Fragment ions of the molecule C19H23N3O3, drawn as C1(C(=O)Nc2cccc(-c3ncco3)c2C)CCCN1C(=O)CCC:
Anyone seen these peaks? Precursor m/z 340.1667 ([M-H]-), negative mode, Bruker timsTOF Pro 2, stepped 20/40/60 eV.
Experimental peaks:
strong (>30%): 173.0720 [C10H9N2O-] 270.1253 [C15H16N3O2-]
medium (5-30%): 131.0612 [C8H7N2-] 228.1146 [C13H14N3O-] 252.1144 [C15H14N3O-] 340.1675 [C19H22N3O3-]
weak (<5%): 145.0769 [C9H9N2-] 171.0564 [C10H7N2O-]
Collision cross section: 187.2
